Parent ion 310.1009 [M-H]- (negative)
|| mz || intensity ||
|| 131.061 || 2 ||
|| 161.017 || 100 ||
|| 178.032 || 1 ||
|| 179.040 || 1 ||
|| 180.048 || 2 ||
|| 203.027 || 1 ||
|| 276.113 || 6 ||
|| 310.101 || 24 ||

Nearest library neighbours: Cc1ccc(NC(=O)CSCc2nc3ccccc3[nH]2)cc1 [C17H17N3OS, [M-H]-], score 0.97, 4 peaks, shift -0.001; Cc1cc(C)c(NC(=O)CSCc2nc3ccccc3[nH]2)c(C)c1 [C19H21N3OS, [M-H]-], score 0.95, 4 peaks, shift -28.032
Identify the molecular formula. C17H17N3OS
Deduce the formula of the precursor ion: C17H16N3OS-
Peak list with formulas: 161.017 C8H5N2S-
What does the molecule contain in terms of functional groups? amide; thioether; benzene ring; imidazole
Structure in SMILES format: O=C(CSCc1nc2ccccc2[nH]1)NCc1ccccc1
MS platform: Orbitrap ID-X
Energy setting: NCE 20%
